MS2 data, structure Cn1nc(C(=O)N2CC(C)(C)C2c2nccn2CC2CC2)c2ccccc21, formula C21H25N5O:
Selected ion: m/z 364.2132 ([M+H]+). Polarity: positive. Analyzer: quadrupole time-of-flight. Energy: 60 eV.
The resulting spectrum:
# s 30-100%
123.092 [C7H11N2+]	159.056 [C9H7N2O+]
# m 5-30%
104.050 [C7H6N+]	108.068 [C6H8N2+]	121.076 [C7H9N2+]	135.092 [C8H11N2+]	177.139 [C11H17N2+]
# w 0-5%
77.039 [C6H5+]	81.046 [C4H5N2+]	82.053 [C4H6N2+]	95.061 [C5H7N2+]	131.061 [C8H7N2+]
Collision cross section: 267.5
